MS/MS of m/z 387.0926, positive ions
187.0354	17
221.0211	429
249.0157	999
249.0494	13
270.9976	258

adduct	[M+Na]+
neutral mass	364.1028
formula	C16H20N4O2S2
precursor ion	C16H20N4NaO2S2+
smiles	CC(C)(C)NC(=O)NC(=O)CSc1ncnc2sc3c(c12)CCC3
instrument	Bruker timsTOF Pro 2
collision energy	40 eV
ccs	199.0
